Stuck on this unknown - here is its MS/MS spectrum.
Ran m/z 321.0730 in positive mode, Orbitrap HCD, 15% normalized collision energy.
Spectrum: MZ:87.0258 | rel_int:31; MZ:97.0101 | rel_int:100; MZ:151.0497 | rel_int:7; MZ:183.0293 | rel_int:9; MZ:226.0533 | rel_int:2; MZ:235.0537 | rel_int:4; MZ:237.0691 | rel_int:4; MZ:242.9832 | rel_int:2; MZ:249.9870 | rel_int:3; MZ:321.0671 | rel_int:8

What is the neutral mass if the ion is [M+H]+? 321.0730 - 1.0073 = 320.0657 Da.
formula_candidates=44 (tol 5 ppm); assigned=C15H16N2O2S2; error=+1.3 ppm; rdbe=9
My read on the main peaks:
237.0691 C11H13N2O2S+, loss of C4H4S
235.0537 C11H11N2O2S+, loss of C4H6S
151.0497 C7H7N2O2+, loss of C8H10S2
97.0101 C5H5S+, loss of C10H12N2O2S
87.0258 C4H7S+, loss of C11H10N2O2S
Fragmentation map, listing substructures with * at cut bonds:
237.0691 *CNC(=O)c1cccnc1OC1CCSC1
151.0497 *CNC(=O)c1cccnc1O*
97.0101 *Cc1cccs1
87.0258 *C1CCSC1
Candidate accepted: O=C(NCc1cccs1)c1cccnc1OC1CCSC1, C15H16N2O2S2.
